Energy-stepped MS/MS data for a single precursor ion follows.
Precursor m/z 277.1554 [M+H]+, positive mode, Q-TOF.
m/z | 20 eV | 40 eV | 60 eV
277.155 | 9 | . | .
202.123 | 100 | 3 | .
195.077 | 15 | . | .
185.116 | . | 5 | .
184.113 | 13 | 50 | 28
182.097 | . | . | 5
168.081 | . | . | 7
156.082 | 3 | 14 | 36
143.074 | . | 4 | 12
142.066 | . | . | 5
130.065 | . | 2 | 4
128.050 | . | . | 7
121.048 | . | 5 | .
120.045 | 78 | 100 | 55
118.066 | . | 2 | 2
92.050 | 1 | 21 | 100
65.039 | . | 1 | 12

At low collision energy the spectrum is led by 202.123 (C13H16NO+); at high energy, 92.050 (C6H6N+) takes over.
Q: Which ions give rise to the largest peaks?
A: 202.123 C13H16NO+, 195.077 C9H11N2O3+, 184.113 C13H14N+, 156.082 C11H10N+, 143.074 C10H9N+, 120.045 C7H6NO+, 92.050 C6H6N+, 65.039 C5H5+
Q: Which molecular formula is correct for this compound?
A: C15H20N2O3
Q: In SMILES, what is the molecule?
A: O=C(O)CNC(=O)c1ccccc1NC1CCCCC1
